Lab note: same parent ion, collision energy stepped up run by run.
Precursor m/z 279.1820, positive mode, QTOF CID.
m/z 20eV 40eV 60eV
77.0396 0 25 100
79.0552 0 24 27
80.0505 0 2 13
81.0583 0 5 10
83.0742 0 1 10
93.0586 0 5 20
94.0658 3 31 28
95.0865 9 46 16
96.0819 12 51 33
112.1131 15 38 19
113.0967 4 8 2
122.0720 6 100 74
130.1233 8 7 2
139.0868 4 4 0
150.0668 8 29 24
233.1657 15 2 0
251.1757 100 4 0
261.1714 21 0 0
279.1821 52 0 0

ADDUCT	[M+H]+
FRAGMENTS	261.1714 C14H21N4O+, 150.0668 C7H8N3O+, 122.0720 C6H8N3+, 112.1131 C7H14N+, 96.0819 C6H10N+, 95.0865 C7H11+, 94.0658 C6H8N+, 93.0586 C6H7N+
FORMULA	C14H22N4O2
SMILES	CCC1(CO)CCCN1C(=O)C1CCc2[nH]nnc2C1
NAME	[2-ethyl-1-(4,5,6,7-tetrahydro-1H-1,2,3-benzotriazole-5-carbonyl)pyrrolidin-2-yl]methanol
